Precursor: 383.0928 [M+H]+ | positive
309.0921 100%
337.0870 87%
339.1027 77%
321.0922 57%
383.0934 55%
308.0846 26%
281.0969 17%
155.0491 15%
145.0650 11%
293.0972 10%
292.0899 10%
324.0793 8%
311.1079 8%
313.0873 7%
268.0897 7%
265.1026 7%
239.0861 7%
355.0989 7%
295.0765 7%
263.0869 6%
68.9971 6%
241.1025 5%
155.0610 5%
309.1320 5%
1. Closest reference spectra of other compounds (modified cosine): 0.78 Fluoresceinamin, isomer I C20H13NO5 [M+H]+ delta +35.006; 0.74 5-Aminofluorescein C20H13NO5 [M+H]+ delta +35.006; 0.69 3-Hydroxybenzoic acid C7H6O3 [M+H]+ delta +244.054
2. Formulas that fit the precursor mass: C12H18N2O12 (-1.2 ppm), C14H21ClFN2O5P (-1.4 ppm), C24H14O5 (+3.7 ppm), C12H15ClN10OS (+4.1 ppm), C11H22ClF2N2O6P (-4.4 ppm); 94 CHNOPSFCl formulas within 5 ppm
3. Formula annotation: C24H14O5
4. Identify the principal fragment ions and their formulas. 339.1027 C23H15O3+; 337.0870 C23H13O3+; 321.0922 C23H13O2+; 309.0921 C22H13O2+; 308.0846 C22H12O2+
5. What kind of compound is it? Organoheterocyclic compounds > Benzopyrans > 1-benzopyrans
6. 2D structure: C1(=O)OC2(c3ccc(O)cc3Oc3cc(O)ccc32)c2cccc3cccc1c23
7. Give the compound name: Resorcinolnaphthalein
8. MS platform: Orbitrap ID-X
9. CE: 60% (normalized)
